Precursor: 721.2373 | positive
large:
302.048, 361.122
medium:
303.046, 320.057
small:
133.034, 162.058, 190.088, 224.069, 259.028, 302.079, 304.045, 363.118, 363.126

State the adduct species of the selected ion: [2M+H]+
What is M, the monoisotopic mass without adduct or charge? 360.1144
Deduce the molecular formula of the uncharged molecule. C18H20N2O4S
Functional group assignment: amide; sulfone; benzene ring
Structure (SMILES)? c1ccc(C(=O)Nc2ccc(S(C)(=O)=O)cc2)cc1C(=O)N(C)CC
Compound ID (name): N1-ethyl-N3-(4-methanesulfonylphenyl)-N1-methylbenzene-1,3-dicarboxamide
Instrument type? Bruker timsTOF Pro 2
Which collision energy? 60 eV
CCS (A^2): 200.1
